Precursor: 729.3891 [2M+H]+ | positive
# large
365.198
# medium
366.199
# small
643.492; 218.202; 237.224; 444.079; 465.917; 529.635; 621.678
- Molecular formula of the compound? C21H24N4O2
- Major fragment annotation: 365.198 C21H25N4O2+
- Double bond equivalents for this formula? 12
- Which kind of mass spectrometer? Bruker timsTOF Pro 2
- Collision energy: 40 eV
- CCS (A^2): 253.9
